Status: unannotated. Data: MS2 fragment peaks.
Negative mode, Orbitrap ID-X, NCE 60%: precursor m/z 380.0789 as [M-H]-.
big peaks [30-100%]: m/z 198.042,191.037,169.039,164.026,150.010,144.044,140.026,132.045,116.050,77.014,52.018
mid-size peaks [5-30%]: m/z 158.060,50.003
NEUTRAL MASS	381.0880
PRECURSOR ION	C20H15ClN3O3-
FRAGMENTS	198.042 C11H6N2O2-; 191.037 C10H8ClN2-; 158.060 C10H8NO-; 150.010 C8H5ClN-; 144.044 C9H6NO-; 132.045 C8H6NO-; 116.050 C8H6N-; 52.018 C3H2N-
FORMULA	C20H16ClN3O3
RDBE	14
GROUPS	imide, ketone, aniline nitrogen, benzene ring, aryl chloride
SMILES	c1ccc(N2C(=O)C3C(C(C)=O)=NN(c4cccc(Cl)c4C)C3C2=O)cc1
